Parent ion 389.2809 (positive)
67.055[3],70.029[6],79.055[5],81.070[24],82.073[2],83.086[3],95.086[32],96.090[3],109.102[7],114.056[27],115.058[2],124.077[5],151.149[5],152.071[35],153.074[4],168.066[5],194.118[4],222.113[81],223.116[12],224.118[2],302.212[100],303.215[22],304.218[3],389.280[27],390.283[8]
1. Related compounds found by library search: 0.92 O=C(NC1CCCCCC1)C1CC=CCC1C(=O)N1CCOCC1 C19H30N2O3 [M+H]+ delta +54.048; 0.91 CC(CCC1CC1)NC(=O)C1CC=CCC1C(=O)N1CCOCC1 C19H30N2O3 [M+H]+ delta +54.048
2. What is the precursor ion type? [M+H]+
3. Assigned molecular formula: C23H36N2O3
4. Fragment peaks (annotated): 302.212 C19H28NO2+; 222.113 C12H16NO3+; 152.071 C8H10NO2+
5. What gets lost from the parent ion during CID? C4H9NO (morpholine) to 302.212
6. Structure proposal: O=C(NC1CCC2(CCCCC2)CC1)C1CC=CCC1C(=O)N1CCOCC1
7. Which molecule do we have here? 6-(morpholine-4-carbonyl)-N-{spiro[5.5]undecan-3-yl}cyclohex-3-ene-1-carboxamide
8. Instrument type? Bruker timsTOF Pro 2
9. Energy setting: stepped 20/40/60 eV
10. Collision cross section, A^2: 205.7
